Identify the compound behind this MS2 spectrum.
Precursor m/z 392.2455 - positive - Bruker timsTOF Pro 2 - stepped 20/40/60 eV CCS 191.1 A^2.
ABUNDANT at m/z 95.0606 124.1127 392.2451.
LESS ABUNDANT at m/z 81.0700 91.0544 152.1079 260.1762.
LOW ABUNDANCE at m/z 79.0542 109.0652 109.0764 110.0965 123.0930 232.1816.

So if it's [M+H]+, the molecule itself is 392.2455 - 1.0073 = 391.2382 Da.
Got 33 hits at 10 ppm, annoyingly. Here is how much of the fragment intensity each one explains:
C20H30FN5O2 -0.3 ppm, 100%
C21H34N3O2P -1.6 ppm, 100%
C23H29N5O +2.6 ppm, 100%
Tied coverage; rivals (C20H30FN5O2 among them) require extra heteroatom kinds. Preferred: C23H29N5O, +2.6 ppm, RDBE 12.
Going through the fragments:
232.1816 C14H22N3+, loss of C9H8N2O
124.1127 C8H14N+, loss of C15H16N4O
123.0930 C7H11N2+, loss of C16H19N3O
95.0606 C5H7N2+, loss of C18H23N3O
91.0544 C7H7+, loss of C16H23N5O; benzyl/tropylium
81.0700 C6H9+, loss of C17H21N5O
79.0542 C6H7+, loss of C17H23N5O
Hence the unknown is Cn1cc(CCCN2CC3CCCC3(c3nc(Cc4ccccc4)no3)C2)cn1, corresponding to C23H29N5O.
